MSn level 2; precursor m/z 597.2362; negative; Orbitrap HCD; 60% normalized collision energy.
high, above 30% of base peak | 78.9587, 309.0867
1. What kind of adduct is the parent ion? [M+HCOO]-
2. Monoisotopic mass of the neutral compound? 552.2373
3. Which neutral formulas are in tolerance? C24H40Cl2F2N6S (-0.1 ppm), C21H43ClF2N4O4S2 (-0.4 ppm), C32H32N4O5 (+1.3 ppm); 222 CHNOPSFCl formulas within 5 ppm
4. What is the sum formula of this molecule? C32H32N4O5
5. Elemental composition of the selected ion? C33H33N4O7-
6. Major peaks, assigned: 309.0867 C17H13N2O4-
7. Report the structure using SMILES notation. Cc1ccc(NC(=O)c2ccc3c(c2)OCCO3)cc1NC(=O)c1ccc2nc(OCCN3CCCC3)ccc2c1
